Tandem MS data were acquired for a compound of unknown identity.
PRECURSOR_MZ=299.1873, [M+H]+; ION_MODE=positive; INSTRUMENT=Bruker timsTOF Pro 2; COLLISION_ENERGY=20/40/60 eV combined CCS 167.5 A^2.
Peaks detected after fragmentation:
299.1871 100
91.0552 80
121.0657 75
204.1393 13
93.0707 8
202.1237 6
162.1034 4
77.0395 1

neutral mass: 298.1794
formula: C17H22N4O
groups: methoxy; tertiary amine; aniline nitrogen; benzene ring; piperidine
smiles: COc1ccccc1CN1CCC(Nc2cccnn2)CC1
